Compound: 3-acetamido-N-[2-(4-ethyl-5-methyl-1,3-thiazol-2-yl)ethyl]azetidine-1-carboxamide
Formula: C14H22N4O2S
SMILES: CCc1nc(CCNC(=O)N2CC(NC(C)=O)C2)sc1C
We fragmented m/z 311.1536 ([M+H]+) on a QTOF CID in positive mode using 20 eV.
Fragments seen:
115.087: 24
141.066: 5
154.070: 5
171.096: 3
197.075: 100
311.155: 4
Ion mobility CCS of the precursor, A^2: 168.9
